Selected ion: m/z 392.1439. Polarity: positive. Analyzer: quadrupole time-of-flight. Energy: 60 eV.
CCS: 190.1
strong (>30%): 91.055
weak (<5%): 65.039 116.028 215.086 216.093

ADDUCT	[M+H]+
FORMULA	C22H21N3O2S
FRAGMENTS	91.055 C7H7+
SMILES	Cc1cc2oc(=O)cc(CSc3nnc(C)n3Cc3ccccc3)c2cc1C
